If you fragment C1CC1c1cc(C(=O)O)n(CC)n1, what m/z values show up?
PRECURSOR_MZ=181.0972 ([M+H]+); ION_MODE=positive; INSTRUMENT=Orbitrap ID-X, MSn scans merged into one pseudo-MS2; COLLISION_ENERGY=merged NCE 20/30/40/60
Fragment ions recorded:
	'53.0021': 33
	'53.0385': 49
	'77.0384': 45
	'95.0490': 44
	'135.0552': 85 <C7H7N2O+>
	'137.1071': 26 <C8H13N2+>
	'153.0657': 100 <C7H9N2O2+>
	'181.0971': 80 <C9H13N2O2+>
